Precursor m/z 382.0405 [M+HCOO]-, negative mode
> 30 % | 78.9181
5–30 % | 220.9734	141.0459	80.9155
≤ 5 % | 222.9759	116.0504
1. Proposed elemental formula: C14H16BrN3O2
2. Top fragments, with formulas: 220.9734 C9H6BrN2-, 141.0459 C9H5N2-, 78.9181 Br-
3. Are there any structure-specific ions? 78.9181 = bromide
4. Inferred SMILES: CC1OCCN(Cc2ccc(C#N)cc2Br)C1C(N)=O
5. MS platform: Bruker timsTOF Pro 2
6. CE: 40 eV
7. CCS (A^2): 177.2
